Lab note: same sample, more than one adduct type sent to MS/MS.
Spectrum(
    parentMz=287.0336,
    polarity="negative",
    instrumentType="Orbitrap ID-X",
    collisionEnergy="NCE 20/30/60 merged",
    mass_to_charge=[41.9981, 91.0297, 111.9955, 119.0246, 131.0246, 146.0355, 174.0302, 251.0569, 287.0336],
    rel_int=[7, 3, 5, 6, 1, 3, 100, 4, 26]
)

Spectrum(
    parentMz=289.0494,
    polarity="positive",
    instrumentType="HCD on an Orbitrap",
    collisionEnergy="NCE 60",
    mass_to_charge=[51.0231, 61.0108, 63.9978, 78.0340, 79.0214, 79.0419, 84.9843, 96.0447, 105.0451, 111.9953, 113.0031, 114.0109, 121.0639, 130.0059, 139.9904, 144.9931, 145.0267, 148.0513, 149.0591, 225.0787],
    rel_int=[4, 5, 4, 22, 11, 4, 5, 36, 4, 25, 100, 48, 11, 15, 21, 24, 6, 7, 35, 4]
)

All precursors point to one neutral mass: 288.0409 from 287.0336 as [M-H]-; 288.0421 from 289.0494 as [M+H]+.
Q: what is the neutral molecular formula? C13H9ClN4O2
Peak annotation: from the [M-H]- precursor, 251.0569 C13H7N4O2-, 174.0302 C8H4N3O2-, 119.0246 C6H3N2O-, 111.9955 C5H3ClN-, 41.9981 CNO-
Translate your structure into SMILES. O=C(Nc1ccc2[nH]c(=O)[nH]c2c1)c1ccncc1Cl
